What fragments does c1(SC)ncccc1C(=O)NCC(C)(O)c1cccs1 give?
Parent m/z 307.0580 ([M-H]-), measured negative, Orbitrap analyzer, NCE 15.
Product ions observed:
strong (>30%): 223.0548 [C10H11N2O2S-]
medium (5-30%): 307.0590 [C14H15N2O2S2-] 175.0512 [C9H7N2O2-] 133.0404 [C7H5N2O-]
